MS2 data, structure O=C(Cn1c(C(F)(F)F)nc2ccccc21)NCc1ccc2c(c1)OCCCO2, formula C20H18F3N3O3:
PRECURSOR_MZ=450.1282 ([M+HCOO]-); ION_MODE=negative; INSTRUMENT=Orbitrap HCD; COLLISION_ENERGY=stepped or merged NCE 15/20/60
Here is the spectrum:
44.9976 | 20
68.9951 | 85 (CF3-)
185.0323 | 64
199.0478 | 2
217.0583 | 5
334.1187 | 3 (C19H16N3O3-)
404.1222 | 100 (C20H17F3N3O3-)
